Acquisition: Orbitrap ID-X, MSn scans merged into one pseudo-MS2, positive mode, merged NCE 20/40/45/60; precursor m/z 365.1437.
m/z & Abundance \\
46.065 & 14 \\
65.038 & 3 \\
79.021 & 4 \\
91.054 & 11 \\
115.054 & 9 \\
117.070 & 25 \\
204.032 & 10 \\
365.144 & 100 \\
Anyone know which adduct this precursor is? [M+Na]+
Candidate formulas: C13H28FN2O3PS (+0.7 ppm), C15H32ClO2PS (-1.3 ppm), C17H21F3N2O2 (-3.0 ppm), C13H27ClN2O6 (-3.8 ppm); 27 CHNOPSFCl formulas within 5 ppm
Which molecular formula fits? C17H21F3N2O2
Elemental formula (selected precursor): C17H21F3N2NaO2+
Which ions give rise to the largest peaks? 91.054 C7H7+, 46.065 C2H8N+
SMILES: CC1(O)CCCN(C2CCN(c3ccccc3C(F)(F)F)C2=O)C1
